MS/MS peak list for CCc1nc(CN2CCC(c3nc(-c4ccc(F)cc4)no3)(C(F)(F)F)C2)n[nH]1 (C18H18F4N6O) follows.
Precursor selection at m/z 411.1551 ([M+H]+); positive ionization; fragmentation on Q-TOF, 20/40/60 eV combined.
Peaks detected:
msms = [(89.020, 3), (95.029, 4), (109.026, 6), (110.072, 30), (118.047, 3), (122.041, 3), (137.021, 13), (138.053, 5), (146.042, 11), (149.052, 47), (165.046, 3), (166.048, 10), (227.111, 6), (247.117, 2), (275.112, 40), (314.092, 24), (411.156, 100)]
